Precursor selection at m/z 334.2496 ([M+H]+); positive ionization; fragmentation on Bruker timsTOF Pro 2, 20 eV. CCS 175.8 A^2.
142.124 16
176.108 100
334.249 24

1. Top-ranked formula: C19H31N3O2
2. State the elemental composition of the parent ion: C19H32N3O2+
3. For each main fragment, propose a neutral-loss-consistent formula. 176.108 C11H14NO+, 142.124 C8H16NO+
4. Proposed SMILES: OCCN1CCC(CNCc2ccccc2N2CCOCC2)CC1
